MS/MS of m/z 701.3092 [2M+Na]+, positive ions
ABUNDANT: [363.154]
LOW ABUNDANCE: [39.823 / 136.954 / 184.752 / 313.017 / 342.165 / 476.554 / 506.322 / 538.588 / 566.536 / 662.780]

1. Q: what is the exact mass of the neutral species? 339.1583
2. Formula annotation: C19H21N3O3
3. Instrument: Bruker timsTOF Pro 2
4. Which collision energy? 20 eV
